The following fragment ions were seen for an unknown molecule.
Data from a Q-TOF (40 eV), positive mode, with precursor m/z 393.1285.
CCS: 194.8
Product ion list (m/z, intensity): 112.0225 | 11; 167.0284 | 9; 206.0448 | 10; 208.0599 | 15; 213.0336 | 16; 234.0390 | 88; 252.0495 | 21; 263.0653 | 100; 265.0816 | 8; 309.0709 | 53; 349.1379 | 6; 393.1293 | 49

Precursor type [M+H]+; M(neutral) = 393.1285 - 1.0073 = 392.1212 Da.
162 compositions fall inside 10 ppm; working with C19H21FN2O4S (+1.6 ppm; RDBE 10).
Formulas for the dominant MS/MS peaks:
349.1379 C18H22FN2O2S+, loss of carbon dioxide (CO2)
309.0709 C14H14FN2O3S+, loss of C5H8O
265.0816 C13H14FN2OS+, loss of C6H8O3
263.0653 C13H12FN2OS+, loss of C6H10O3
234.0390 C12H9FNOS+, loss of C7H13NO3
Which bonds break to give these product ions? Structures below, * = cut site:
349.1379 *CN(C(=O)c1sc(Cc2ccc(F)cc2)nc1C)C1CCOCC1
309.0709 *N(CC(=O)O)C(=O)c1sc(Cc2ccc(F)cc2)nc1C
265.0816 *CN(*)C(=O)c1sc(Cc2ccc(F)cc2)nc1C
263.0653 *CN(*)C(=O)c1sc(Cc2ccc(F)cc2)nc1C
The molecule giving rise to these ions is Cc1nc(Cc2ccc(F)cc2)sc1C(=O)N(CC(=O)O)C1CCOCC1 (C19H21FN2O4S).
